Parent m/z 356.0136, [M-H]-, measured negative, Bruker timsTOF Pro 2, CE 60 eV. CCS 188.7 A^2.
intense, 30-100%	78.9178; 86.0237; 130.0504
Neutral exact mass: 357.0212. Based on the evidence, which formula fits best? C14H16BrNO5. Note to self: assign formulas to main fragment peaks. 130.0504 C5H8NO3-; 86.0237 C3H4NO2-; 78.9178 Br-. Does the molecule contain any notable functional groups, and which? carboxylic acid; amide; benzene ring; aryl bromide. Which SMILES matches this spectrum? O=C(O)CC(NC(=O)C1COCCO1)c1ccc(Br)cc1.
